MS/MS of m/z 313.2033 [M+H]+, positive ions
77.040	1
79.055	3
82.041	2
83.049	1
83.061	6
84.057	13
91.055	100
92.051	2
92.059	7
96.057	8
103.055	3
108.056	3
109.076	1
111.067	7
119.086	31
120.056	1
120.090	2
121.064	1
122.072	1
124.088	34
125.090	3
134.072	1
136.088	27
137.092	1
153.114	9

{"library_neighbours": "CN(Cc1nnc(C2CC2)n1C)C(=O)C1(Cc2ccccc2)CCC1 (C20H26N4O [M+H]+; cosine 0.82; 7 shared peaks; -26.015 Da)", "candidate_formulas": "C15H25FN4O2 (-0.4 ppm), C18H24N4O (+3.2 ppm), C12H26F2N4O3 (-4.1 ppm), C10H28N6O3S (+5.3 ppm), C14H30ClFN2O2 (-6.3 ppm); 18 CHNOPSFCl formulas within 10 ppm", "formula": "C18H24N4O", "smiles": "N(CCc1nncn1C1CC1)C(=O)CC(C)(C)c1ccccc1", "instrument": "Bruker timsTOF Pro 2", "collision_energy": "60 eV"}
